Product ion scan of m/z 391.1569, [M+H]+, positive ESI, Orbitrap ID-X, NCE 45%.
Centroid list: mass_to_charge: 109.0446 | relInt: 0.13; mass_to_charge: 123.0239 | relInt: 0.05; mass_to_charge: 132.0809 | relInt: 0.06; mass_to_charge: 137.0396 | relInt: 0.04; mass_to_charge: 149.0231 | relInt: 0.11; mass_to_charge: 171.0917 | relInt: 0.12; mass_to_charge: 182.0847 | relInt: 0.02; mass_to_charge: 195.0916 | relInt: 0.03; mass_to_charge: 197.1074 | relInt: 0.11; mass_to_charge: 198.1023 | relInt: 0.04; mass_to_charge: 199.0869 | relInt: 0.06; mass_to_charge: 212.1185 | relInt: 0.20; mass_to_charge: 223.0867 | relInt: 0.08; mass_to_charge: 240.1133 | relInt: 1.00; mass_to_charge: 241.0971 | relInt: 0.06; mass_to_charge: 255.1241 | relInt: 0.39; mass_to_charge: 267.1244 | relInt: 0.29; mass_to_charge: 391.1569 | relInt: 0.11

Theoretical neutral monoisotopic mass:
390.1492
What's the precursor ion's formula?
C22H20FN4O2+
Which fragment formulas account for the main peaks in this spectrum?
267.1244 C15H15N4O+, 255.1241 C14H15N4O+, 137.0396 C8H6FO+, 123.0239 C7H4FO+, 109.0446 C7H6F+
Chemical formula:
C22H19FN4O2
Identify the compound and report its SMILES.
Cc1ccc(-n2nc3c(=O)n(CC(=O)c4ccc(F)cc4)nc(C)c3c2C)cc1
